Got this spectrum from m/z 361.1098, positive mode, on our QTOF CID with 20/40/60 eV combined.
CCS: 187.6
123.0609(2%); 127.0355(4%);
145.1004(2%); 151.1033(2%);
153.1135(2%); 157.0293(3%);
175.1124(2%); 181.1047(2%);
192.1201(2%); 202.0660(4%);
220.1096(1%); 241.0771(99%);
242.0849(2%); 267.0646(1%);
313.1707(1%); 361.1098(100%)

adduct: [M+Na]+
formula: C18H18N4OS
precursor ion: C18H18N4NaOS+
fragments: 241.0771 C12H14N2NaS+
smiles: c1ccc(-c2nc(CCNC(=O)Nc3cccnc3)sc2C)cc1
name: 3-[2-(5-methyl-4-phenyl-1,3-thiazol-2-yl)ethyl]-1-(pyridin-3-yl)urea
